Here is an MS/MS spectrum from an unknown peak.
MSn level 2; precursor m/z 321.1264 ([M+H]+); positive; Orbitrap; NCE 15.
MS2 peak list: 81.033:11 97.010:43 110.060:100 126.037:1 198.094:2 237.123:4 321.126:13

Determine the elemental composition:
C16H20N2O3S
Which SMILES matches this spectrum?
O=C(NC1CCOCC1)N(Cc1ccoc1)Cc1cccs1
